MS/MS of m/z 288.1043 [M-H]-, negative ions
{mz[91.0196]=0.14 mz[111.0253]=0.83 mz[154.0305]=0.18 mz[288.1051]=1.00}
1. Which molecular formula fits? C16H16FNO3
2. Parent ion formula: C16H15FNO3-
3. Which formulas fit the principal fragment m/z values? 154.0305 C7H5FNO2-; 111.0253 C6H4FO-
4. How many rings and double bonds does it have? 9
5. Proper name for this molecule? 2-fluoro-6-hydroxy-N-{2-[4-(hydroxymethyl)phenyl]ethyl}benzamide
6. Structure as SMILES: O=C(NCCc1ccc(CO)cc1)c1c(O)cccc1F
7. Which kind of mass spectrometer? Bruker timsTOF Pro 2
8. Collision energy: 20/40/60 eV combined
9. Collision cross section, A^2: 163.4
